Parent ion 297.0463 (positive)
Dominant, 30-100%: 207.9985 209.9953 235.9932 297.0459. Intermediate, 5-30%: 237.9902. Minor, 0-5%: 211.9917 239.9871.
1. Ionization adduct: [M+H]+
2. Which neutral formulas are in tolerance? C13H13ClN2O2S (+1.3 ppm), C19H5FN2O (+1.5 ppm), C6H12F3N2O6P (+1.7 ppm), C12H18Cl2O2S (-4.8 ppm), C7H13F4N2O2PS (+6.3 ppm); 72 CHNOPSFCl formulas within 10 ppm
3. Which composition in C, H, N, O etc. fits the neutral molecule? C13H13ClN2O2S
4. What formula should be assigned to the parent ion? C13H14ClN2O2S+
5. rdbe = 8
6. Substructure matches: amide; benzene ring; thiazole; aryl chloride
7. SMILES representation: CON(C)C(=O)Cc1csc(-c2ccccc2Cl)n1
8. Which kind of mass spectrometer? Bruker timsTOF Pro 2
9. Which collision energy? 20 eV
10. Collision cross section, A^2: 161.9
